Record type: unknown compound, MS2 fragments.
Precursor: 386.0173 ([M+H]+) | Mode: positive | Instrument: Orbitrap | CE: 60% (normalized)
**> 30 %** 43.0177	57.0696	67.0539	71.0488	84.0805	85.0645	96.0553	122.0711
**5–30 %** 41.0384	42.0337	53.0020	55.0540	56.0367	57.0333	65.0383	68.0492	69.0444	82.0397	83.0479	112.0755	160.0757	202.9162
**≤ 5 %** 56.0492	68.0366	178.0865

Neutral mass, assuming [M+H]+: 386.0173 - 1.0073 = 385.0100 Da.
Allowing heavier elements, C14H16BrN3O3S fits at +1.2 ppm (RDBE 8).
Observed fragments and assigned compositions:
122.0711 C6H8N3+, loss of C8H9BrO3S
96.0553 C4H6N3+, loss of C10H11BrO3S
85.0645 C5H9O+, loss of C9H8BrN3O2S
71.0488 C4H7O+, loss of C10H10BrN3O2S
69.0444 C3H5N2+, loss of C11H12BrNO3S
67.0539 C5H7+, loss of C9H10BrN3O3S
57.0696 C4H9+, loss of C10H8BrN3O3S; butyl cation
55.0540 C4H7+, loss of C10H10BrN3O3S
43.0177 C2H3O+, loss of C12H14BrN3O2S
Best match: O=S(=O)(Nc1cnn(CC2CCCO2)c1)c1cccc(Br)c1 [C14H16BrN3O3S]
This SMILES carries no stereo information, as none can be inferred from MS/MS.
